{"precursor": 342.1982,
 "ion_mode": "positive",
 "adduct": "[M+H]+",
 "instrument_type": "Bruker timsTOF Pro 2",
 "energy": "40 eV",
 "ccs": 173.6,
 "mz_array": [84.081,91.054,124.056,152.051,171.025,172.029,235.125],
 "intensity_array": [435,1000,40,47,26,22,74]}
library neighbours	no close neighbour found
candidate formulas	C17H25F2N3O2 (-1.6 ppm), C20H24FN3O (+1.7 ppm), C15H24F5N3 (+5.5 ppm), C15H33ClNO3P (+6.6 ppm); 30 CHNOPSFCl formulas within 10 ppm
formula	C20H24FN3O
fragments	235.125 C13H16FN2O+; 152.051 C8H7FNO+; 124.056 C7H7FN+; 91.054 C7H7+; 84.081 C5H10N+
groups	amide, secondary amine, benzene ring, pyridine, piperidine, aryl fluoride
smiles	O=C(CCc1cncc(F)c1)N1CCCC(NCc2ccccc2)C1
